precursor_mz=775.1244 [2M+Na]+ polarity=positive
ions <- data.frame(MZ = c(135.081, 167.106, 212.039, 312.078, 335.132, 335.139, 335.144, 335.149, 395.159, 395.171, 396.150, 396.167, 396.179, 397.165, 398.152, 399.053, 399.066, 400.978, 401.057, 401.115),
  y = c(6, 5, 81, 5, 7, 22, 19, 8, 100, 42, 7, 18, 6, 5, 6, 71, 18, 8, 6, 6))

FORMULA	C16H16N4O3S2
RDBE	11
SMILES	c12cc(S(N)(=O)=O)ccc1N(Cc1nc(-c3cccs3)no1)C(C)C2
INSTRUMENT	Bruker timsTOF Pro 2
COLLISION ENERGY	20/40/60 eV combined
CCS	258.0
